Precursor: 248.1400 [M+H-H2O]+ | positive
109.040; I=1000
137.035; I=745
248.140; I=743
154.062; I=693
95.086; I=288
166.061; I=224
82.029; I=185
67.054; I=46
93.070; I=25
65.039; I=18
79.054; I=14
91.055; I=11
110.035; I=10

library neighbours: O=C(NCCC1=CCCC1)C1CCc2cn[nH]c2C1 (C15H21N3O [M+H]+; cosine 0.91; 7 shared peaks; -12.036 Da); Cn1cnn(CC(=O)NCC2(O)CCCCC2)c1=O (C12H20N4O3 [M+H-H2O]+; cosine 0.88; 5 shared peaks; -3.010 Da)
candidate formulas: C13H19N3O3 (+2.4 ppm), C11H21F2N3S (+3.3 ppm), C12H24ClNO3 (-4.5 ppm); 10 CHNOPSFCl formulas within 10 ppm
formula: C13H19N3O3
fragments: 166.061 C7H8N3O2+, 154.062 C6H8N3O2+, 137.035 C6H5N2O2+, 109.040 C5H5N2O+, 95.086 C7H11+
groups: amide, alcohol, methoxy, pyrimidine
smiles: COc1cnc(C(=O)NCC2CCCCC2O)nc1
name: N-{[(1S,2R)-2-hydroxycyclohexyl]methyl}-5-methoxypyrimidine-2-carboxamide
instrument: Bruker timsTOF Pro 2
collision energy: 20/40/60 eV combined
ccs: 153.6
